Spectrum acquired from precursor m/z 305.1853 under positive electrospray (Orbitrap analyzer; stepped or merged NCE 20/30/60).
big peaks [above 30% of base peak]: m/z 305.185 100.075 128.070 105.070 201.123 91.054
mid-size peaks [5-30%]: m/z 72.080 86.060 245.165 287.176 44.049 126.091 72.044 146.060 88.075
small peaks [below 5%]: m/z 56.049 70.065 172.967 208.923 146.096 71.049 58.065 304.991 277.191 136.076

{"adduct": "[M+H]+", "formula": "C17H24N2O3", "smiles": "CCN1CCOC(CC(=O)Nc2ccc(C(C)C)cc2)C1=O", "name": "2-(4-ethyl-3-oxo-2-morpholinyl)-N-(4-isopropylphenyl)acetamide"}
